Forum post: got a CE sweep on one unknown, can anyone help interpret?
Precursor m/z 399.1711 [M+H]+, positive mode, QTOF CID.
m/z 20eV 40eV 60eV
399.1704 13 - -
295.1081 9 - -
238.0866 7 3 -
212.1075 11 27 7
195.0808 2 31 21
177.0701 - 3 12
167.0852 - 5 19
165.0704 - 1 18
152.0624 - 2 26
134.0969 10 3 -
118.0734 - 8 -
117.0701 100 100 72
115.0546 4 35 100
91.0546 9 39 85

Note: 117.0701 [C9H9+] is the top peak at low CE, replaced by 115.0546 [C9H7+] once the energy is high.
1. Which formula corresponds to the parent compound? C25H22N2O3
2. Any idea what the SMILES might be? O=C(NCC1Cc2ccccc21)C(=O)Nc1cccc(-c2ccc3c(c2)CCO3)c1
